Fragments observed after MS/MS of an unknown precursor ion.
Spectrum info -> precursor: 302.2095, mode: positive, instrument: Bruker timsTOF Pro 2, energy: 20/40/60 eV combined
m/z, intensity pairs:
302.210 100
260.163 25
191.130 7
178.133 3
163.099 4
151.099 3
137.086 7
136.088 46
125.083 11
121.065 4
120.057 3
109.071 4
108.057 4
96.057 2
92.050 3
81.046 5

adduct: [M+H]+
formula: C15H23N7
smiles: CNc1cc(N2CCCC(c3nncn3C(C)C)C2)ncn1
